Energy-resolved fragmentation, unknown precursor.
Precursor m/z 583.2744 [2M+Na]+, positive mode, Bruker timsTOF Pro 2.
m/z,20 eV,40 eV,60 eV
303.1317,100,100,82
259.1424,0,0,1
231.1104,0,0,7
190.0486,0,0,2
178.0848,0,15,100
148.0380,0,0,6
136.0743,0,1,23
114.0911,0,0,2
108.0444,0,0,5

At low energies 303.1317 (C14H20N2NaO4+) dominates the spectrum; 178.0848 (C8H13NNaO2+) does so at high energies.
1. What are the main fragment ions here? 303.1317 C14H20N2NaO4+, 178.0848 C8H13NNaO2+, 136.0743 C6H11NNaO+
2. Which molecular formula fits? C14H20N2O4
3. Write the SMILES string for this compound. Cn1cccc1C(=O)N(CCC(=O)O)CC1CCCO1
